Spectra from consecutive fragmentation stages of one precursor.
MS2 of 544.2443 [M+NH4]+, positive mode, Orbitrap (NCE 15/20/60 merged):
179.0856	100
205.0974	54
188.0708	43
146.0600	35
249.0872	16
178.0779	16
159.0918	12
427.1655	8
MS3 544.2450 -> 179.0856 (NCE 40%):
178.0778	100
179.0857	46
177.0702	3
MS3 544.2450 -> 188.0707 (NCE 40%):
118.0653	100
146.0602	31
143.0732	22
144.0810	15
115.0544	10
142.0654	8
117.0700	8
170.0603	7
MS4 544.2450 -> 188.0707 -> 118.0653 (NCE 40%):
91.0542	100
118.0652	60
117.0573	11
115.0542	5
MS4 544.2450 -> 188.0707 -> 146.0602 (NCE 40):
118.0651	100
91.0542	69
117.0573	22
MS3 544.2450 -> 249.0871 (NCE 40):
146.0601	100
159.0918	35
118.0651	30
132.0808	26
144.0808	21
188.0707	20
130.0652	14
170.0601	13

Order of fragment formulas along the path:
C31H34N3O6+ -(C17H23N3O6)-> C14H11+
C31H34N3O6+ -(C20H24N2O4)-> C11H10NO2+ -(C3H2O2)-> C8H8N+
C31H34N3O6+ -(C20H24N2O4)-> C11H10NO2+ -(C2H2O)-> C9H8NO+
C31H34N3O6+ -(C19H21NO2)-> C12H13N2O4+
FORMULA: C31H30N2O6
SMILES: CC(C)(C)OC(=O)n1cc(CC(NC(=O)OCC2c3ccccc3-c3ccccc32)C(=O)O)c2ccccc21
NAME: Fmoc-D-Trp(Boc)-OH
